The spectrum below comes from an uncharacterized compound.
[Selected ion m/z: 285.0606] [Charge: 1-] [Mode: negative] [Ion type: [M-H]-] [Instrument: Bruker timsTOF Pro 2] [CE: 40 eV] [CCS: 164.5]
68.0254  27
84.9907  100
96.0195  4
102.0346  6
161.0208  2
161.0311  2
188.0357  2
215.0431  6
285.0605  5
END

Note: [M-H]- assumed; M = 285.0606 + 1.0073 = 286.0679 Da.
We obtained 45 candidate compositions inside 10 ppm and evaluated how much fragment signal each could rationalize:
C11H9F3N4O2 +0.4 ppm, 100%
C12H13F2N2O2P -1.4 ppm, 92%
C8H10F4N4O3 -3.6 ppm, 96%
C9H14F3N2O3P -5.4 ppm, 92%
C10H14ClF3N2O2 -6.0 ppm, 91%
Top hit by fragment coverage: C11H9F3N4O2 [+0.4 ppm, RDBE 8]
How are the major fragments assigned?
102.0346 C7H4N-, loss of C4H4F3N3O2
96.0195 C3H2N3O-, loss of C8H6F3NO
84.9907 CF3O-, loss of C10H8N4O
68.0254 C2H2N3-, loss of C9H6F3NO2
Answer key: N-{[4-(trifluoromethoxy)phenyl]methyl}-1H-1,2,3-triazole-4-carboxamide (C11H9F3N4O2); SMILES O=C(NCc1ccc(OC(F)(F)F)cc1)c1cn[nH]n1
